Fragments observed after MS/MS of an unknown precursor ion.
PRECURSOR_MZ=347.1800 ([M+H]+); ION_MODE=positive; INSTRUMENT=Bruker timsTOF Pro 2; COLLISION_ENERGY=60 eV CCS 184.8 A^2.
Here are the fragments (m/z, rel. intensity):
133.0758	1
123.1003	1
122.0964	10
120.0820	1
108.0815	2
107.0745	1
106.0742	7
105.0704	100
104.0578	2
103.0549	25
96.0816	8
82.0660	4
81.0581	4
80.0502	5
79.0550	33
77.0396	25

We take [M+H]+, so the intact neutral weighs 347.1800 - 1.0073 = 346.1727 Da.
Mass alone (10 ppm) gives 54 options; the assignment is C19H26N2O2S, error +3.5 ppm, RDBE 8.
What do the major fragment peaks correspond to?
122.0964 C8H12N+, loss of C11H15NO2S
105.0704 C8H9+, loss of C11H18N2O2S
103.0549 C8H7+, loss of C11H20N2O2S
96.0816 C6H10N+, loss of C13H17NO2S
82.0660 C5H8N+, loss of C14H19NO2S
81.0581 C5H7N+, loss of C14H20NO2S
80.0502 C5H6N+, loss of C14H21NO2S
79.0550 C6H7+, loss of C13H20N2O2S
77.0396 C6H5+, loss of C13H22N2O2S; phenyl
Annotation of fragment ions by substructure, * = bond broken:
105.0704 *c1ccc(C)cc1C
103.0549 *c1ccc(C)cc1C
96.0816 *n1c(C)ccc1C
82.0660 *C1CCN(*)CC1
Pretty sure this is 4-(2,5-dimethyl-1H-pyrrol-1-yl)-1-(2,4-dimethylbenzenesulfonyl)piperidine, C19H26N2O2S, SMILES Cc1ccc(S(=O)(=O)N2CCC(n3c(C)ccc3C)CC2)c(C)c1.
